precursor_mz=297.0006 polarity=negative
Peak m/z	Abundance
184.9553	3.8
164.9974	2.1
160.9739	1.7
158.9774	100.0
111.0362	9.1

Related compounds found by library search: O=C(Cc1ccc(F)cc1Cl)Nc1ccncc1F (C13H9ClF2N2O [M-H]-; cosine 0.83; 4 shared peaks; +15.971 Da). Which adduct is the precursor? [M-H]-. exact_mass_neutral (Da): 298.0076. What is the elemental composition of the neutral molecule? C13H9Cl2FN2O. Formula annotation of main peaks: 184.9553 C8H3Cl2O-; 158.9774 C7H5Cl2-; 111.0362 C5H4FN2-. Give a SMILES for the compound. O=C(Cc1ccc(Cl)cc1Cl)Nc1ccncc1F. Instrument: Bruker timsTOF Pro 2. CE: 40 eV. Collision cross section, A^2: 163.8.
